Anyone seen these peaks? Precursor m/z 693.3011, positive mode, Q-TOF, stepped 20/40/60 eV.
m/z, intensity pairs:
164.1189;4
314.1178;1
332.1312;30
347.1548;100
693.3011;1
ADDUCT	[2M+H]+
FORMULA	C17H22N4O2S
GROUPS	amide; benzene ring
NAME	4-methanesulfinyl-N-(2-{5H,6H,7H,8H,9H-[1,2,4]triazolo[4,3-a]azepin-3-yl}ethyl)benzamide
SMILES	CS(=O)c1ccc(C(=O)NCCc2nnc3n2CCCCC3)cc1
